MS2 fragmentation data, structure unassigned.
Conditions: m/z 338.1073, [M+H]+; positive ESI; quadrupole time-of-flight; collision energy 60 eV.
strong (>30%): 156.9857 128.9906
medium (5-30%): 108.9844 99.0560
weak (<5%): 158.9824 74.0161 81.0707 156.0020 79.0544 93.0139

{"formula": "C16H17ClFN3O2", "smiles": "Cc1nnc(CC2CCC(NC(=O)c3c(F)cccc3Cl)C2)o1"}
